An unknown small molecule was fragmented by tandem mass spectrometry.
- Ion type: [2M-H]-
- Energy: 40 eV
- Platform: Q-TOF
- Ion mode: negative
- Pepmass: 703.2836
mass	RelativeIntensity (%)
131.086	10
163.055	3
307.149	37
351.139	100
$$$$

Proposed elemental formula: C17H24N2O4S. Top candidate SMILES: Cc1cccc(C2CN(S(=O)(=O)N(C)CC3CC3)CC2C(=O)O)c1.
